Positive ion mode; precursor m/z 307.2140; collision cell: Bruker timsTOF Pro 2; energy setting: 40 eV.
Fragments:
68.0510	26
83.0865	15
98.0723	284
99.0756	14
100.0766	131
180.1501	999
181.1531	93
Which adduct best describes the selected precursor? [M+H]+
Monoisotopic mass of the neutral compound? 306.2056
Elemental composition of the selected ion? C16H27N4O2+
MS2 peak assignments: 180.1501 C10H18N3+; 100.0766 C5H10NO+; 98.0723 C4H8N3+
Molecular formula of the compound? C16H26N4O2
Total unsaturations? 6
What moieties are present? amide; methoxy; secondary amine; pyrrolidine; pyrazole
Structure, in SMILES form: COC1CNC(C(=O)Nc2cc(C3CCCCC3)nn2C)C1
